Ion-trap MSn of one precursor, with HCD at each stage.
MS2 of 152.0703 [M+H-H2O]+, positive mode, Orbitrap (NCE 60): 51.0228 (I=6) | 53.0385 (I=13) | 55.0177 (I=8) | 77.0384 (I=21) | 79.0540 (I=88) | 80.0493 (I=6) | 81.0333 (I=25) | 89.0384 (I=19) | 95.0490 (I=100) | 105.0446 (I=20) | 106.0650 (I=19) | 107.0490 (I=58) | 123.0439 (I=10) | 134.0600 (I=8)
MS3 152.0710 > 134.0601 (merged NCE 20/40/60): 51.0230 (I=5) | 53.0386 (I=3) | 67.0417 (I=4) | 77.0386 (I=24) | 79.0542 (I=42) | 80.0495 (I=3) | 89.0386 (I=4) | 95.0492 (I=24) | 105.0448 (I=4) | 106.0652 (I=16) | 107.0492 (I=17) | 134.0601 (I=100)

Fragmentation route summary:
C8H10NO2+ -(H2O)-> C8H8NO+
- What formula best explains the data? C8H11NO3
- Best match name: norepinephrine
- Assigned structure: NCC(O)c1ccc(O)c(O)c1
